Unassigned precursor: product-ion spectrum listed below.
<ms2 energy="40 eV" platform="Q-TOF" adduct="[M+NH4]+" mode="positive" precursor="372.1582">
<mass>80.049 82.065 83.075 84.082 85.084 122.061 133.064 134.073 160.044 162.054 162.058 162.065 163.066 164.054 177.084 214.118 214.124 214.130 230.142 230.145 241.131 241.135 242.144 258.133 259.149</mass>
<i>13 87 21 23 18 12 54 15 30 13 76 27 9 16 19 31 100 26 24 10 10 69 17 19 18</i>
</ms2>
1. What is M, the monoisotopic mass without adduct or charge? 354.1249
2. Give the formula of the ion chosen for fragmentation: C16H26N3O5S+
3. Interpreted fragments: 214.124 C14H16NO+; 162.058 C6H12NO2S+; 160.044 C6H10NO2S+; 133.064 C9H9O+; 82.065 C5H8N+
4. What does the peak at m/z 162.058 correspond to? C6H12NO2S+
5. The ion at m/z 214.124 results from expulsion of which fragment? C2H10N2O4S
6. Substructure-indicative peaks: 84.082 = tetrahydropyridinium (piperidine type)
7. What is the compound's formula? C16H22N2O5S
8. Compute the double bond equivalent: 7
9. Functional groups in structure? carboxylic acid, amide, sulfonamide, benzene ring, piperidine
10. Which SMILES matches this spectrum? CS(=O)(=O)N1CCCCC1C(=O)NCCc1cccc(C(=O)O)c1
11. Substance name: 3-{2-[(1-methanesulfonylpiperidin-2-yl)formamido]ethyl}benzoic acid
